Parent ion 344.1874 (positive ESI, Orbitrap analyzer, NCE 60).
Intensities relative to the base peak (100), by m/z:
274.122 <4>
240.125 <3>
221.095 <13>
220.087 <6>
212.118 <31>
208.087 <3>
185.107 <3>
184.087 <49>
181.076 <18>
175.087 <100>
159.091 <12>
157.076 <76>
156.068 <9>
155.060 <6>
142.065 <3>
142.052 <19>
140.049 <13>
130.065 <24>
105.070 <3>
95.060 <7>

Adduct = [M+H]+
Precursor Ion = C21H22N5+
Fragments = 212.118 C13H14N3+; 184.087 C11H10N3+; 181.076 C12H9N2+; 159.091 C10H11N2+; 157.076 C10H9N2+; 142.052 C9H6N2+; 140.049 C10H6N+; 130.065 C9H8N+
Formula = C21H21N5
Rdbe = 14
Smiles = Cc1nc2ccccc2n1C1CN(c2nc3c(cc2C#N)CCCC3)C1
